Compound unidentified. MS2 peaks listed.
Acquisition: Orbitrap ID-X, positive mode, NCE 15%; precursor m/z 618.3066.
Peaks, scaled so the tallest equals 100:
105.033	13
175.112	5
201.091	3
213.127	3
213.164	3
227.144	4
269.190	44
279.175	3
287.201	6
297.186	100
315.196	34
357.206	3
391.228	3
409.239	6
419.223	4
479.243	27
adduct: [M+NH4]+
formula: C36H40O8
groups: ester; ketone; benzene ring
smiles: CC(=O)OC12CC(C)C(OC(=O)c3ccccc3)C1C=C(C)C(OC(=O)c1ccccc1)CC(=O)C(C)(C)C=CC(C)C2=O
